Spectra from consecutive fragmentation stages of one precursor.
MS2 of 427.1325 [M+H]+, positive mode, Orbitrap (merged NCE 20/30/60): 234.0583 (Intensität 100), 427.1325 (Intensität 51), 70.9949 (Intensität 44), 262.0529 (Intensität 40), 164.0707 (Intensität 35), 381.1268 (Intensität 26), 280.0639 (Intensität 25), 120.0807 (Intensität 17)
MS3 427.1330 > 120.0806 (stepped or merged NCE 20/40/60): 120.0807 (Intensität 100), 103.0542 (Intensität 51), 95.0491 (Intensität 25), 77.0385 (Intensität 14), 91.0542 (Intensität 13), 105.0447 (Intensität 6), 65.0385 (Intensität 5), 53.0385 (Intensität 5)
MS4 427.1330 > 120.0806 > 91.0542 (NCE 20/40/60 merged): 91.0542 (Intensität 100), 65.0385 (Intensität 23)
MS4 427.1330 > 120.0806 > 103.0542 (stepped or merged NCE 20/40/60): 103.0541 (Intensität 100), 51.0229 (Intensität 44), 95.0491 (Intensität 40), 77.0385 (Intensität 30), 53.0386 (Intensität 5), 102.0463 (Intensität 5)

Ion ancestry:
C22H23N2O5S+ -(C14H13NO5S)-> C8H10N+ -(CH3N)-> C7H7+
C22H23N2O5S+ -(C14H13NO5S)-> C8H10N+ -(H3N)-> C8H7+
Question: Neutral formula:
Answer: C22H22N2O5S
Question: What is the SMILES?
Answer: COc1ccc(-c2nc(CC(=O)NC(Cc3ccccc3)C(=O)O)cs2)cc1OC
